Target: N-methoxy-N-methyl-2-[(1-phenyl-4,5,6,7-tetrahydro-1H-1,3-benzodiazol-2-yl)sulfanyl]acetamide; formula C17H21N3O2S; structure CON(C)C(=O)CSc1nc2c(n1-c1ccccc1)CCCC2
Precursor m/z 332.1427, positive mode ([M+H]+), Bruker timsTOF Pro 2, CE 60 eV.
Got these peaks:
243.0955 ... 33 (C14H15N2S+)
229.0799 ... 100 (C13H13N2S+)
211.1235 ... 55
210.1151 ... 26
209.1080 ... 25
202.0579 ... 22
201.0488 ... 63 (C11H9N2S+)
183.0910 ... 31 (C12H11N2+)
182.0845 ... 50 (C12H10N2+)
170.0955 ... 93
135.0925 ... 50
126.0380 ... 21
91.0548 ... 40
67.0547 ... 23
